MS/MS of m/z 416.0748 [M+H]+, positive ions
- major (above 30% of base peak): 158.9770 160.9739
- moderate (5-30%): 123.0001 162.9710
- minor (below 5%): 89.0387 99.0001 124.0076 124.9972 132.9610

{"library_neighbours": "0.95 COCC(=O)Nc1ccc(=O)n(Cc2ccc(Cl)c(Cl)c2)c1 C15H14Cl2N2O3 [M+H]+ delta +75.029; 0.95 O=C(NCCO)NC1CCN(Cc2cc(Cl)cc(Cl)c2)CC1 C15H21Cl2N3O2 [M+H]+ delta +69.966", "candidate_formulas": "C18H17Cl2F2N3O2 (+2.3 ppm), C18H19ClFNO5S (+4.5 ppm), C22H11F2N5S (-6.7 ppm); 242 CHNOPSFCl formulas within 10 ppm", "formula": "C18H17Cl2F2N3O2", "name": "2-{[(3,4-dichlorophenyl)methyl](methyl)amino}-N-{[(3,4-difluorophenyl)carbamoyl]methyl}acetamide", "smiles": "CN(CC(=O)NCC(=O)Nc1ccc(F)c(F)c1)Cc1ccc(Cl)c(Cl)c1", "instrument": "Bruker timsTOF Pro 2", "collision_energy": "60 eV", "ccs": "198.8"}
